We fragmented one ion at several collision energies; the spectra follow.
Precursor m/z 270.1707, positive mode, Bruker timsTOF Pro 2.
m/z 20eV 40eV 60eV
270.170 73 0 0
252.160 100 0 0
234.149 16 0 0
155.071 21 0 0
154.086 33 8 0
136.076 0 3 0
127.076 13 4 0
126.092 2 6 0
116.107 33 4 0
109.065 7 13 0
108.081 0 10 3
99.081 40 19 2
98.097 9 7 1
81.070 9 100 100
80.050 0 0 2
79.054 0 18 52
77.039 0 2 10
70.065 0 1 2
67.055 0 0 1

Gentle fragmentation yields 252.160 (C14H22NO3+) as the main ion, while stronger fragmentation makes 81.070 (C6H9+) the main ion.
1. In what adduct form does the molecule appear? [M+H]+
2. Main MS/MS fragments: 252.160 C14H22NO3+, 234.149 C14H20NO2+, 155.071 C8H11O3+, 154.086 C8H12NO2+, 127.076 C7H11O2+, 116.107 C6H14NO+, 109.065 C7H9O+, 108.081 C7H10N+
3. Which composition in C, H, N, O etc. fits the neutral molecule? C14H23NO4
4. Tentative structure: CC1(CNC(=O)C2CCCC(C(=O)O)C2)CCCO1
